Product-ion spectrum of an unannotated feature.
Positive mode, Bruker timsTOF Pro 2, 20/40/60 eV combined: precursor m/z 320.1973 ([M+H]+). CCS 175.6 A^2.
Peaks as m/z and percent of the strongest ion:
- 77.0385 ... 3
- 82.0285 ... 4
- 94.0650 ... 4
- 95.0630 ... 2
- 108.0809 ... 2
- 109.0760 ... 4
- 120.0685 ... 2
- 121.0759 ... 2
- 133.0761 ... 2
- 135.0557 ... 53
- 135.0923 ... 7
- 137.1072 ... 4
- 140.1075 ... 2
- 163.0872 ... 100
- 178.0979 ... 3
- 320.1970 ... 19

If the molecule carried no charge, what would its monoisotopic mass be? 319.1896. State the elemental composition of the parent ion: C17H26N3O3+. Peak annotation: 163.0872 C9H11N2O+; 135.0923 C8H11N2+; 135.0557 C7H7N2O+. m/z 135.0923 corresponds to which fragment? C8H11N2+. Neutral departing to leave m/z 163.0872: C8H15NO2. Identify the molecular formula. C17H25N3O3. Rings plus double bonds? 7. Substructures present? amide; alcohol; pyrazole. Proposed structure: O1CCC2(CC1)C(O)CC2NC(=O)c1cn(C)nc1C1CCC1. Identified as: 3-cyclobutyl-N-[(1R,3R)-3-hydroxy-7-oxaspiro[3.5]nonan-1-yl]-1-methyl-1H-pyrazole-4-carboxamide.
